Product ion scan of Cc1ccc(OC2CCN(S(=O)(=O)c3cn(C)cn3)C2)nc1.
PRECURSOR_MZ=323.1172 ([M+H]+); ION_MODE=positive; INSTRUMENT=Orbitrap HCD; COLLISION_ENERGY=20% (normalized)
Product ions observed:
      m/z abundance       Ion
  68.0493         2    C4H6N+
 110.0599         9   C6H8NO+
 113.0167         5
 129.0115         4 C4H5N2OS+
 131.0272        16
 150.0909         4  C9H12NO+
 150.1026         7
 162.0912        12 C10H12NO+
 163.0172         3
 214.0644       100 C8H12N3O2S+
 323.1171        93 C14H19N4O3S+
